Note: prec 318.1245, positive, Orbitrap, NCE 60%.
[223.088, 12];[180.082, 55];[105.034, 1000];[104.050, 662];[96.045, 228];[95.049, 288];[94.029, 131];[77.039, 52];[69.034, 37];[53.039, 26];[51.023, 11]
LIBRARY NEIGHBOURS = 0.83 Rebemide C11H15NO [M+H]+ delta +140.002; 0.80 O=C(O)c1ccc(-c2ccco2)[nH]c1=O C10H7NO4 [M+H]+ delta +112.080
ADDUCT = [M+H]+
FORMULA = C19H15N3O2
SMILES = c1ccccc1C(=O)NN=C(N=Cc1ccco1)c1ccccc1
